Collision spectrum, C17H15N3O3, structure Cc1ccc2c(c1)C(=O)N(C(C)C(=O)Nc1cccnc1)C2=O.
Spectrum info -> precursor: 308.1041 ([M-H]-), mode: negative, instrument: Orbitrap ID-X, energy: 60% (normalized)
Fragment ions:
ions = {
    41.9981: 10,
    160.0398: 100,
    173.0477: 6
}
